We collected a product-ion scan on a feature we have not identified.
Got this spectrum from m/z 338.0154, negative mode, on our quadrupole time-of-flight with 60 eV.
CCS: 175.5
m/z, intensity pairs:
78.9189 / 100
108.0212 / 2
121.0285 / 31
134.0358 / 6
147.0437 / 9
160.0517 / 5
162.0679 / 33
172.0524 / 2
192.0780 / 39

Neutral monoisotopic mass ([M-H]-): 338.0154 + 1.0073 = 339.0227 Da
Allowing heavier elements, C13H14BrN3O3 fits at +2.4 ppm (RDBE 8).
With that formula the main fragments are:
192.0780 C9H10N3O2-, loss of C4H3BrO
162.0679 C8H8N3O-, loss of C5H5BrO2
160.0517 C8H6N3O-, loss of C5H7BrO2
134.0358 C6H4N3O-, loss of C7H9BrO2
78.9189 Br-, loss of C13H13N3O3; bromide
Observed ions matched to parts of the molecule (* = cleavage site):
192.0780 *C(=O)Nc1cc(C2CCCOC2)[nH]n1
The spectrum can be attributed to 5-bromo-N-[5-(oxan-3-yl)-1H-pyrazol-3-yl]furan-2-carboxamide, C13H14BrN3O3, O=C(Nc1cc(C2CCCOC2)[nH]n1)c1ccc(Br)o1.
